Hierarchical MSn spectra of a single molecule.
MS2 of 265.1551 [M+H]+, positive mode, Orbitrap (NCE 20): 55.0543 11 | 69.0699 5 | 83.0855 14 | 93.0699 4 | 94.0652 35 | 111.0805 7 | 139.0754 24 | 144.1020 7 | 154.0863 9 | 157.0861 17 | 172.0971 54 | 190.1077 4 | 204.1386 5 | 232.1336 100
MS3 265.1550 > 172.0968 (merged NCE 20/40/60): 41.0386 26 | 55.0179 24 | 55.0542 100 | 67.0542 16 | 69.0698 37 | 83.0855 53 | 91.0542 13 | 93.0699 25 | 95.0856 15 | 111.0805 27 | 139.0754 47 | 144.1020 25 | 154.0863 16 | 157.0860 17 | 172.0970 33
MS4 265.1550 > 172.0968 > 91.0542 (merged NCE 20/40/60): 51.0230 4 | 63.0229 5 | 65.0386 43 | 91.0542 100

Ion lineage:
C14H21N2O3+ -(C6H7N)-> C8H14NO3+ -(CH7NO3)-> C7H7+
Formula: C14H20N2O3
Class: Benzenoids > Benzene and substituted derivatives
Np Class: Amino acids and Peptides / Small peptides / Dipeptides
Smiles: O=C(CCCCCCC(=O)NO)Nc1ccccc1
Name: Vorinostat
